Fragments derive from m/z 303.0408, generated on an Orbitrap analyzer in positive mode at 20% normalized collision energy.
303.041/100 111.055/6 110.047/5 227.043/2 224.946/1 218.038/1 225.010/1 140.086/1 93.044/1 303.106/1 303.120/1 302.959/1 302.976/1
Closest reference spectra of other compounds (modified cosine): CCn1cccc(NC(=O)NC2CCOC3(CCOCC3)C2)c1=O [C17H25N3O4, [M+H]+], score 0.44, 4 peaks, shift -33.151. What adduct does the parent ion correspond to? [M+H]+. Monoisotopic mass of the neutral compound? 302.0337. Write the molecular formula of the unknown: C12H9F3N2O2S. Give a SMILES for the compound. Nc1cccnc1S(=O)(=O)c1cccc(C(F)(F)F)c1. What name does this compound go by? 2-{[3-(trifluoromethyl)phenyl]sulfonyl}-3-pyridinamine.
